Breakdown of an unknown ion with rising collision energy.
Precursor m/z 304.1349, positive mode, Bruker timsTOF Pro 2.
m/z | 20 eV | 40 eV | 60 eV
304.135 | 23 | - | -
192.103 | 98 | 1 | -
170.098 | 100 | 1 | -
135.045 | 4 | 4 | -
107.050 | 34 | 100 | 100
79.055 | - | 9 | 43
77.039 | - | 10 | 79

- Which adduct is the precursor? [M+H]+
- Major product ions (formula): 170.098 C9H13FNO+; 79.055 C6H7+; 77.039 C6H5+
- Identify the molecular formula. C17H18FNO3
- Give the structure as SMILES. C(NC(=O)Cc1ccccc1O)C(C)Oc1ccccc1F
- Any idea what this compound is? N-[2-(2-fluorophenoxy)propyl]-2-(2-hydroxyphenyl)acetamide
